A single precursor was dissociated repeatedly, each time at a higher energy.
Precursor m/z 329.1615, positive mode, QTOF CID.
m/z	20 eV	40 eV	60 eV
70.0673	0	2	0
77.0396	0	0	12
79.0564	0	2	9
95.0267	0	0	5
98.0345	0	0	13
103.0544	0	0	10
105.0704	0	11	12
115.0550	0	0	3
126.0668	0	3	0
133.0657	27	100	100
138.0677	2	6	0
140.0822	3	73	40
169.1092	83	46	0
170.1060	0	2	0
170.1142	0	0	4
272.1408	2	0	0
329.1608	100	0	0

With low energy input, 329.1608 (C17H21N4O3+) is the prominent product ion; with high energy input, 133.0657 (C9H9O+) is.
Q: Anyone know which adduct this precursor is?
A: [M+H]+
Q: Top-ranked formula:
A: C17H20N4O3
Q: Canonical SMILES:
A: O=C(Cc1ccc2c(c1)CCO2)N1CCCC(c2nc(=O)[nH][nH]2)C1
